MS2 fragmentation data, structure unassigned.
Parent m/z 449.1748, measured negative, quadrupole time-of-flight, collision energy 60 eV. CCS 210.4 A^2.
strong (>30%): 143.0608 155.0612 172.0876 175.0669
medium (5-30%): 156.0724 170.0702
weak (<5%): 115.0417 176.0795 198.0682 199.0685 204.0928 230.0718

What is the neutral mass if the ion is [M+HCOO]-? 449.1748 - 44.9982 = 404.1766 Da.
formula_candidates=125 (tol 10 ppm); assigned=C22H21FN6O; error=+1.3 ppm; rdbe=15
Given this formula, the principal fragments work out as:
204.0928 C11H11FN3-, loss of C12H11N3O3
175.0669 C10H8FN2-, loss of C13H14N4O3
172.0876 C10H10N3-, loss of C13H12FN3O3
155.0612 C10H7N2-, loss of C13H15FN4O3
143.0608 C9H7N2-, loss of C14H15FN4O3
Putative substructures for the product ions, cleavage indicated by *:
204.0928 *NCc1ccc(-n2ccnc2C)c(F)c1
175.0669 *c1ccc(-n2ccnc2C)c(F)c1
172.0876 *NCc1ccc(-c2ccn[nH]2)cc1
155.0612 *Cc1ccc(-c2ccn[nH]2)cc1
Pretty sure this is Cc1nccn1-c1ccc(CNC(=O)NCc2ccc(-c3ccn[nH]3)cc2)cc1F - formula checks out as C22H21FN6O.
